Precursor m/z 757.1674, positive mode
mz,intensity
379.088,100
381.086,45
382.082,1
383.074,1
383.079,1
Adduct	[2M+H]+
Formula	C18H19ClN2O3S
Fragments	379.088 C18H20ClN2O3S+
Instrument	Bruker timsTOF Pro 2
Collision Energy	20 eV
Ccs	251.2
